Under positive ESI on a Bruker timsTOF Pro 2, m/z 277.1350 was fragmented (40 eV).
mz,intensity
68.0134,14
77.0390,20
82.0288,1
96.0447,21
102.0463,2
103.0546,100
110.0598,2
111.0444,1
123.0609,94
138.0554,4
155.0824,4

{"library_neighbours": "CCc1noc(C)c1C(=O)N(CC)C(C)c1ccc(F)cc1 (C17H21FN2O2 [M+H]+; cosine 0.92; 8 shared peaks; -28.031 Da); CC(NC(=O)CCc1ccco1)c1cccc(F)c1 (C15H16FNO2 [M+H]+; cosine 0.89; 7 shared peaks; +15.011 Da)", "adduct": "[M+H]+", "candidate_formulas": "C15H17FN2O2 (+1.1 ppm), C8H17FN8S (-1.3 ppm), C17H21ClO (-1.3 ppm), C13H22FO3P (-4.8 ppm), C18H16N2O (+5.3 ppm); 18 CHNOPSFCl formulas within 10 ppm", "formula": "C15H17FN2O2", "diagnostic_ions": "77.0390 = phenyl", "smiles": "CCc1noc(C)c1C(=O)NC(C)c1cccc(F)c1"}
